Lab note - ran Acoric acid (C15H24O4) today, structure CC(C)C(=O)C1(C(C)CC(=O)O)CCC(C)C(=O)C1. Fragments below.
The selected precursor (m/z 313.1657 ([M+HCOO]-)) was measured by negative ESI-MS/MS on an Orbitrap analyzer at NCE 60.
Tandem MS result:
MAJOR (> 30 %): [85.0292 [C4H5O2-], 109.0656 [C7H9O-], 138.0683 [C8H10O2-], 181.1229 [C11H17O2-]]
MODERATE (5–30 %): [44.9978 [CHO2-], 57.0342 [C3H5O-], 85.0655 [C5H9O-], 111.0813 [C7H11O-], 139.0761 [C8H11O2-], 151.1125 [C10H15O-], 163.1126 [C11H15O-]]
MINOR (≤ 5 %): [41.0029 [C2HO-], 71.0499 [C4H7O-], 83.0499 [C5H7O-], 99.0811 [C6H11O-], 107.0500 [C7H7O-]]
